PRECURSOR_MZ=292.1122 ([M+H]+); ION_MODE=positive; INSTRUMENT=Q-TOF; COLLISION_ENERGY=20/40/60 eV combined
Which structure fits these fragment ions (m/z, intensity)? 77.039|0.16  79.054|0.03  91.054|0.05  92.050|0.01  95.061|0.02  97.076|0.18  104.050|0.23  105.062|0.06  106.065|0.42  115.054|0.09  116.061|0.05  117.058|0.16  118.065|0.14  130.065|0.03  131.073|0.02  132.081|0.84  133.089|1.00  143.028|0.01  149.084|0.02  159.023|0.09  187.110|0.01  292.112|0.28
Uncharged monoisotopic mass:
291.1041
Formula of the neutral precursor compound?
C14H17N3O2S
Report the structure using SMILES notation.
C=CCN(c1ccccc1)S(=O)(=O)c1cn(C)c(C)n1
